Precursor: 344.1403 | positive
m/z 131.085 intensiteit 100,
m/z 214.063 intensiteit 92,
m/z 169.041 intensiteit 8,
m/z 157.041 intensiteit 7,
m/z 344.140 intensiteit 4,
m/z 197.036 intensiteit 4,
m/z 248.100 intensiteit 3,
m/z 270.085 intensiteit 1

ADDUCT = [M+H]+
CANDIDATE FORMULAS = C15H23Cl2N5 (-0.1 ppm), C13H19ClFN7O (+1.9 ppm), C19H22NO3P (-2.1 ppm), C20H22ClNO2 (-2.6 ppm), C13H21F4N3OS (-3.3 ppm); 30 CHNOPSFCl formulas within 5 ppm
FORMULA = C20H22ClNO2
FRAGMENTS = 214.063 C10H13ClNO2+; 197.036 C10H10ClO2+; 169.041 C9H10ClO+; 157.041 C8H10ClO+; 131.085 C10H11+
GROUPS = amide, benzene ring, aryl chloride
SMILES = Cc1cc(OCC(=O)NC2CCCc3ccccc32)cc(C)c1Cl
INSTRUMENT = Orbitrap ID-X
COLLISION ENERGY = NCE 15
